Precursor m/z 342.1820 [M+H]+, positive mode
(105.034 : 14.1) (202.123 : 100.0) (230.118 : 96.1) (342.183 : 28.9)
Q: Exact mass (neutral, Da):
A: 341.1739
Q: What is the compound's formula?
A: C19H23N3O3
Q: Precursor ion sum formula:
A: C19H24N3O3+
Q: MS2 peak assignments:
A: 230.118 C14H16NO2+; 202.123 C13H16NO+; 105.034 C7H5O+
Q: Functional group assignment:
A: amide, benzene ring, piperidine
Q: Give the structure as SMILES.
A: CN(Cc1ccon1)C(=O)C1(C)CCCN(C(=O)c2ccccc2)C1
Q: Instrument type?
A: Bruker timsTOF Pro 2
Q: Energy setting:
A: 20 eV
Q: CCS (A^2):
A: 174.2
